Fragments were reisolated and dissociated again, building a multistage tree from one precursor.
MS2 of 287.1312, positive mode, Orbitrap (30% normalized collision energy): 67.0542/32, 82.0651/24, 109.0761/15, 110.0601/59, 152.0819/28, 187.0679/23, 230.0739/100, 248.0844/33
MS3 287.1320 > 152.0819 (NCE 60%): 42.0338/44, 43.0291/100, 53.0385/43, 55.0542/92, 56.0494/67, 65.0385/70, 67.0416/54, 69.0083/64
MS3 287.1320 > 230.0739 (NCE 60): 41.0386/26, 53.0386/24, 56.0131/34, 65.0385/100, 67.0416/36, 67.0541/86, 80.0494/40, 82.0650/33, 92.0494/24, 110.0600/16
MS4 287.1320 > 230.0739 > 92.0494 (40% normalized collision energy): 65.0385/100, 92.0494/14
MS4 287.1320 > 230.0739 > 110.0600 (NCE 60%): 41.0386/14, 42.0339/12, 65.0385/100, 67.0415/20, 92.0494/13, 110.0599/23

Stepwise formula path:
C12H17F2N4O2+ -(C5H7F2NO)-> C7H10N3O+
C12H17F2N4O2+ -(C3H7N)-> C9H10F2N3O2+ -(C3H4F2N2O2)-> C6H6N+
C12H17F2N4O2+ -(C3H7N)-> C9H10F2N3O2+ -(C3H2F2N2O)-> C6H8NO+
Question: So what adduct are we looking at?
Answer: [M+H]+
Question: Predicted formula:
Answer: C12H16F2N4O2
Question: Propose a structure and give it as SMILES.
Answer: C1CC(c2noc(C(F)F)n2)CCN1C(=O)NC1CC1
Question: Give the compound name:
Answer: N-cyclopropyl-4-[5-(difluoromethyl)-1,2,4-oxadiazol-3-yl]piperidine-1-carboxamide
